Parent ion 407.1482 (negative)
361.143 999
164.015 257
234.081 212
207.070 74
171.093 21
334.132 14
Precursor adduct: [M+HCOO]-
Formula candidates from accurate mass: C17H31O2PS2 (-0.9 ppm), C17H23N4O3P (-2.2 ppm), C18H23ClN4O2 (-2.6 ppm); 88 CHNOPSFCl formulas within 10 ppm
Which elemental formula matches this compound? C18H23ClN4O2
Structure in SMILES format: CC(C)c1c(NC(=O)NC2(C)CCOC2)cnn1-c1ccccc1Cl
MS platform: Bruker timsTOF Pro 2
CE: 20/40/60 eV combined
Collision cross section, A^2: 200.9
